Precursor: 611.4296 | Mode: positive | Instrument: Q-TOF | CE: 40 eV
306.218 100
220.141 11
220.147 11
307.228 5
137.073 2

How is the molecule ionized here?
[2M+H]+
Formula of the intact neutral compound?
C17H27N3O2
MS2 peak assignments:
306.218 C17H28N3O2+
Structure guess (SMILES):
CC(C)n1cnc(C(=O)N2CCC(OC3CCCC3)CC2)c1
